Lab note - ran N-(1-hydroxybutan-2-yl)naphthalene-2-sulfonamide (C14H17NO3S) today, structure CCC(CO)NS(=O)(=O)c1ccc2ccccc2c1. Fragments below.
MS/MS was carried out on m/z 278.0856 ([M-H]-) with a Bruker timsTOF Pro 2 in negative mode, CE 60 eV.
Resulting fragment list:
strong (>30%): 142.067 143.051
medium (5-30%): 63.963 [O2S-] 77.967 [NO2S-] 78.974 [HNO2S-] 79.981 [H2NO2S-] 115.056 127.056 [C10H7-]
